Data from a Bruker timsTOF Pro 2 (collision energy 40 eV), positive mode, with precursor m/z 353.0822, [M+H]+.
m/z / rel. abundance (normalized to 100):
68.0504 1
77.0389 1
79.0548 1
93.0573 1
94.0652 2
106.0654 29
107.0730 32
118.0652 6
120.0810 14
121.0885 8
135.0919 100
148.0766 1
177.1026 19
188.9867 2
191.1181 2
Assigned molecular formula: C17H18Cl2N2O2. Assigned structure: Cc1ccncc1CN(C)C(=O)C(C)Oc1cccc(Cl)c1Cl.
